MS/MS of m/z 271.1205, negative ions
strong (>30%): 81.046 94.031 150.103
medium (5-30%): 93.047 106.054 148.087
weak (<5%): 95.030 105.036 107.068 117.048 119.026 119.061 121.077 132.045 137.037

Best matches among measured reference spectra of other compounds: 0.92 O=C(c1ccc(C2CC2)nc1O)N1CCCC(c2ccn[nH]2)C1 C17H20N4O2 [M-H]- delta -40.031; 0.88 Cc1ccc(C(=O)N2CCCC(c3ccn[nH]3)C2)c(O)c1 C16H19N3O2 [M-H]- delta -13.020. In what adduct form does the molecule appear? [M-H]-. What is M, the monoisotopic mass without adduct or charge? 272.1273. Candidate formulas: C14H16N4O2 (+1.7 ppm), C8H22Cl2N6 (-1.9 ppm), C9H17ClN8 (+4.8 ppm); 20 CHNOPSFCl formulas within 10 ppm. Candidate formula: C14H16N4O2. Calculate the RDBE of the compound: 9. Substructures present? amide, pyridine, piperidine, pyrazole. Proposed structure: O=C(c1ccc[nH]c1=O)N1CCCC(c2ccn[nH]2)C1. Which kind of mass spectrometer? Bruker timsTOF Pro 2. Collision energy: 60 eV. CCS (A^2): 160.8.
